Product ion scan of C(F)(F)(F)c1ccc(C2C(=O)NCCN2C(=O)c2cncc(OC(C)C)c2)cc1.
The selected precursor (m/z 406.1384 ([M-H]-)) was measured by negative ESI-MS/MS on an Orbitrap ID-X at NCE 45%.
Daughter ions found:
41.998	100	CNO-
93.021	38	C5H3NO-
241.059	27	C11H8F3N2O-
94.029	24	C5H4NO-
180.063	15	C10H8F2N-
293.054	12	C14H8F3N2O2-
337.117	7	C17H16F3N2O2-
200.032	6	C9H5F3NO-
